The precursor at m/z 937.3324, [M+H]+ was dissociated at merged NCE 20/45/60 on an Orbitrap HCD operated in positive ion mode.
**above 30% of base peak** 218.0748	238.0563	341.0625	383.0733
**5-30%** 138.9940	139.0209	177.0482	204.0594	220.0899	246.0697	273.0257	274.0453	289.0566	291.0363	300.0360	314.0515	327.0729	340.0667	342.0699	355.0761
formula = C48H54Cl2N10O2S2
fragments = 383.0733 C19H16ClN4OS+; 341.0625 C17H14ClN4S+; 340.0667 C18H15ClN3S+; 314.0515 C16H13ClN3S+; 177.0482 C9H9N2S+
smiles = Cc1sc2c(c1C)C(c1ccc(Cl)cc1)=NC(CC(=O)NCCCCCCCCCCNC(=O)CC1N=C(c3ccc(Cl)cc3)c3c(sc(C)c3C)-n3c(C)nnc31)c1nnc(C)n1-2
